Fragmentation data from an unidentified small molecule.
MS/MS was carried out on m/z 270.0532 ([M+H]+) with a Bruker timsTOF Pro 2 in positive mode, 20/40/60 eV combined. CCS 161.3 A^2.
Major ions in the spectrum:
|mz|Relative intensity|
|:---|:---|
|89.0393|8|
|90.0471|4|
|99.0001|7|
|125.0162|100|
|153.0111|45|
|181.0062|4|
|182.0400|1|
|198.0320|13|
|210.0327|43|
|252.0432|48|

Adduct [M+H]+ -> M = 270.0532 - 1.0073 = 269.0459 Da
Formula: C12H12ClNO4, +1.6 ppm, RDBE 7 (one of 33 candidates at 10 ppm).
Reading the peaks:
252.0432 C12H11ClNO3+, loss of water (H2O)
210.0327 C10H9ClNO2+, loss of acetic acid (C2H4O2)
198.0320 C9H9ClNO2+, loss of C3H4O2
153.0111 C8H6ClO+, loss of C4H7NO3
125.0162 C7H6Cl+, loss of C5H7NO4; chlorobenzyl
Fragment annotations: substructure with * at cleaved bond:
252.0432 *C(=O)CCNC(=O)C1Cc2cc(Cl)ccc2O1
210.0327 *CNC(=O)C1Cc2cc(Cl)ccc2O1
198.0320 *NC(=O)C1Cc2cc(Cl)ccc2O1
153.0111 *C1Cc2cc(Cl)ccc2O1
The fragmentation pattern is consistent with O=C(O)CCNC(=O)C1Cc2cc(Cl)ccc2O1, formula C12H12ClNO4.
